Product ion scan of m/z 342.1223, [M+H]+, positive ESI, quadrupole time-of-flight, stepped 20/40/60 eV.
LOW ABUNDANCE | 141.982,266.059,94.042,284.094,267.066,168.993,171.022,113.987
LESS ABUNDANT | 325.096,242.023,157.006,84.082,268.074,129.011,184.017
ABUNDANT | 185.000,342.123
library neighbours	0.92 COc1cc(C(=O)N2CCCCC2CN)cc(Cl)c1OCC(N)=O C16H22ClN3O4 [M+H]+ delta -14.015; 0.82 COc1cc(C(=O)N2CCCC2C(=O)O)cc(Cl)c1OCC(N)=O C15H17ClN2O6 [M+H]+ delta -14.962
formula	C15H20ClN3O4
neutral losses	H3N (ammonia) to 325.096
rdbe	7
name	2-{4-[2-(aminomethyl)pyrrolidine-1-carbonyl]-2-chloro-6-methoxyphenoxy}acetamide
smiles	COc1cc(C(=O)N2CCCC2CN)cc(Cl)c1OCC(N)=O
